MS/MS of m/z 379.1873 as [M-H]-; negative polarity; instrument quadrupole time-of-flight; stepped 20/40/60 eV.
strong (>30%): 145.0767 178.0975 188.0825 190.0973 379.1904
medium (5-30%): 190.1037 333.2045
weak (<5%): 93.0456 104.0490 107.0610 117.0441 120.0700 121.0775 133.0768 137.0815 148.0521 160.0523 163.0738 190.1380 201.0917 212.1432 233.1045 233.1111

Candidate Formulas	C20H24N6O2 (-3.9 ppm), C14H30Cl2N8 (-6.5 ppm), C20H26F2N2O3 (+9.0 ppm); 63 CHNOPSFCl formulas within 10 ppm
Formula	C20H24N6O2
Smiles	CCc1cn2c(C(=O)N3CCC(C4CC4)C3c3n[nH]c(=O)n3C)cccc2n1
